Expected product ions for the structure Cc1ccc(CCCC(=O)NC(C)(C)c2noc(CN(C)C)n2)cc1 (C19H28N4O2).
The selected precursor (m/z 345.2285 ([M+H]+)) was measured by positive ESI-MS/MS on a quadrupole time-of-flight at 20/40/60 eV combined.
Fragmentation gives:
77.0399[3] [C6H5+] 105.0709[34] [C8H9+] 119.0857[3] [C9H11+] 128.0630[7] [C10H8+] 128.0823[8] [C5H10N3O+] 143.0864[9] [C11H11+] 161.0970[26] [C11H13O+] 185.1411[28] [C8H17N4O+] 230.0206[4] 345.2303[100] [C19H29N4O2+]
